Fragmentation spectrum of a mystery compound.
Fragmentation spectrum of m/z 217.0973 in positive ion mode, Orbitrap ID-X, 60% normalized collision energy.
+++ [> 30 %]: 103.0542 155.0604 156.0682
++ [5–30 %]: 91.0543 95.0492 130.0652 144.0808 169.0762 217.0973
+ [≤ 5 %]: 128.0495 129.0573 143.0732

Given [M+H]+, one obtains M = 217.0973 - 1.0073 = 216.0900 Da.
Formula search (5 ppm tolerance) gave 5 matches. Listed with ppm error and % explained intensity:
C12H12N2O2 +0.7 ppm, 100%
C9H16ClF3 +3.5 ppm, 0%
C9H13FN2O3 -4.6 ppm, 6%
C7H13ClN6 +4.6 ppm, 3%
m/z 155.0604 cannot arise from C9H13FN2O3, but from C12H12N2O2 it is readily C10H7N2+.
Most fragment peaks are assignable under C12H12N2O2, so it is kept (+0.7 ppm, RDBE 8).
Product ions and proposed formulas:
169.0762 C11H9N2+, loss of CH4O2
156.0682 C10H8N2+, loss of C2H5O2
155.0604 C10H7N2+, loss of C2H6O2
91.0543 C7H7+, loss of C5H6N2O2
It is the C12H12N2O2 compound drawn as Cc1ccc(-n2nc(C(=O)O)cc2C)cc1.
